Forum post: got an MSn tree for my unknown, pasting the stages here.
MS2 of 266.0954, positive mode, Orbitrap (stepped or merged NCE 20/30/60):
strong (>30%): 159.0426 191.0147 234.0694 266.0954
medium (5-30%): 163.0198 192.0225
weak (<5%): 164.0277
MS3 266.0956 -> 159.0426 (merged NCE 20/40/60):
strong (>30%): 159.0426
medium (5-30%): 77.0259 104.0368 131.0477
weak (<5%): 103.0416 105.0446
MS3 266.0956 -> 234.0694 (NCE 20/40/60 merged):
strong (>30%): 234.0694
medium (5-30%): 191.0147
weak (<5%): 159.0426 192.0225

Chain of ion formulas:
C12H16N3O2S+ -(C4H11OS)-> C8H5N3O+
C12H16N3O2S+ -(CH4O)-> C11H12N3OS+
The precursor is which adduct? [M+H]+
Assigned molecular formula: C12H15N3O2S
Structure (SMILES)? CCCSc1ccc2nc(NC(=O)OC)[nH]c2c1
So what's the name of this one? albendazole
